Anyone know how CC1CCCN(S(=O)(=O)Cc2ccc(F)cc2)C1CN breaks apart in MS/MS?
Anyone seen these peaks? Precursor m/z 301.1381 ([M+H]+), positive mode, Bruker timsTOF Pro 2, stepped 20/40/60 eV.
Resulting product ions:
109.0460(100)
146.0647(35)
220.1508(11)
112.1132(11)
83.0300(9)
237.1771(8)
301.1394(5)
175.0914(4)
CCS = 168.1
